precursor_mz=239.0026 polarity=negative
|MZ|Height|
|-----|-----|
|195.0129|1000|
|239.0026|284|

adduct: [M-H]-
neutral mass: 240.0102
candidate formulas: C10H6ClFN2O2 (-1.3 ppm), C7H9FO6S (-2.1 ppm), C8H10F2O2S2 (+3.5 ppm); 14 CHNOPSFCl formulas within 5 ppm
formula: C10H6ClFN2O2
rdbe: 8
groups: carboxylic acid; benzene ring; pyrazole; aryl fluoride; aryl chloride
smiles: O=C(O)c1cn[nH]c1-c1ccc(F)c(Cl)c1
name: 3-(3-chloro-4-fluorophenyl)-1H-pyrazole-4-carboxylic acid
instrument: Orbitrap ID-X
collision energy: NCE 20
